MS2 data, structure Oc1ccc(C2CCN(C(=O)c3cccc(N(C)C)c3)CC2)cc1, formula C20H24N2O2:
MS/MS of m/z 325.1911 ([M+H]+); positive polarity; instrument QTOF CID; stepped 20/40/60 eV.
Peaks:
77.039 (74, C6H5+), 79.055 (55, C6H7+), 91.055 (59, C7H7+), 105.058 (76, C7H7N+), 107.050 (170, C7H7O+), 120.081 (416, C8H10N+), 133.065 (28, C9H9O+), 148.076 (447, C9H10NO+), 161.097 (36, C11H13O+), 176.071 (42, C10H10NO2+), 204.103 (29, C12H14NO2+), 325.192 (999, C20H25N2O2+)
